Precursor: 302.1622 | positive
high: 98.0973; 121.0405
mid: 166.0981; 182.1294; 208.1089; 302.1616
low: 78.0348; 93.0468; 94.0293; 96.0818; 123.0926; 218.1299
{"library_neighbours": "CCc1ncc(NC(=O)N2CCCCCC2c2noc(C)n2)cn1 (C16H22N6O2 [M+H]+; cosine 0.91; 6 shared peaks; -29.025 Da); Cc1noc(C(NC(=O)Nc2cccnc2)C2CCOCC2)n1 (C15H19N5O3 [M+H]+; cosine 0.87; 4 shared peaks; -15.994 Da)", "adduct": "[M+H]+", "candidate_formulas": "C15H19N5O2 (+3.5 ppm), C15H27NOS2 (+5.0 ppm), C11H25ClFN3O3 (-6.4 ppm); 22 CHNOPSFCl formulas within 10 ppm", "formula": "C15H19N5O2", "fragments": "208.1089 C10H14N3O2+, 182.1294 C9H16N3O+, 166.0981 C8H12N3O+, 121.0405 C6H5N2O+, 98.0973 C6H12N+, 78.0348 C5H4N+", "smiles": "Cc1nc(C2CCCCCN2C(=O)Nc2cccnc2)no1", "instrument": "Bruker timsTOF Pro 2", "collision_energy": "stepped 20/40/60 eV", "ccs": "174.6"}
